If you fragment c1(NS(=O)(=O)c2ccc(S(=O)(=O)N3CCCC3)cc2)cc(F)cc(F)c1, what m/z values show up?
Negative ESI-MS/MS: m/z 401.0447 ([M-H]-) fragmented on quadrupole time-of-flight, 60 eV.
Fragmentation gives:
267.0172 <1.00>
127.0242 <0.40>
128.0321 <0.22> <C6H4F2N->
203.0548 <0.20>
190.9855 <0.07>
202.0469 <0.07>
87.0110 <0.04>
163.0427 <0.03>
219.0501 <0.02>
Collision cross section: 179.5
